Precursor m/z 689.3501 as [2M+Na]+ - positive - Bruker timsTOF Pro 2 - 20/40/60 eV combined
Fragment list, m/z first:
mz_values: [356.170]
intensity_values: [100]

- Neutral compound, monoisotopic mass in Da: 333.1801
- What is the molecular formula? C16H23N5O3
- Precursor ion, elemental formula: C32H46N10NaO6+
